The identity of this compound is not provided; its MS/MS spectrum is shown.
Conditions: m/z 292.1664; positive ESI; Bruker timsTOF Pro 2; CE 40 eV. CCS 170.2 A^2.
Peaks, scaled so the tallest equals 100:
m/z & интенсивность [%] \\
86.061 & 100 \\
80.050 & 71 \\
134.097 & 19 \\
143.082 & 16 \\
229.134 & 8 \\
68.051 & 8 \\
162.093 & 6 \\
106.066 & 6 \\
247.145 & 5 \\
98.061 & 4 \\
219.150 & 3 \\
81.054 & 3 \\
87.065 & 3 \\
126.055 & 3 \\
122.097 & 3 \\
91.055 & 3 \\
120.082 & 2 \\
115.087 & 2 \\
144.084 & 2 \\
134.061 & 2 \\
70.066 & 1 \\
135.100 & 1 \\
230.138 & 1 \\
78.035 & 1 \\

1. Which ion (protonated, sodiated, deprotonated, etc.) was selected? [M+H]+
2. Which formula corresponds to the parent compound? C15H21N3O3
3. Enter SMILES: CCN(C(=O)CN1CC(O)CC1C(N)=O)c1ccccc1
